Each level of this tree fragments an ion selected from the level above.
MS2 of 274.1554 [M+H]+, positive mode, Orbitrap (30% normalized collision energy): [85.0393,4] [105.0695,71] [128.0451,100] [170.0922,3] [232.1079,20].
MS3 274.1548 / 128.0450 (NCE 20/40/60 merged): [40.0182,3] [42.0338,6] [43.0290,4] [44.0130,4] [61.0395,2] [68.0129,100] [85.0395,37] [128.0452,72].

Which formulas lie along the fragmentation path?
C15H20N3O2+, minus C11H14 gives C4H6N3O2+
Determine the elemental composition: C15H19N3O2. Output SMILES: CC(Nc1cc(=O)n(C(C)C)c(=O)[nH]1)c1ccccc1. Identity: Mavacamten.
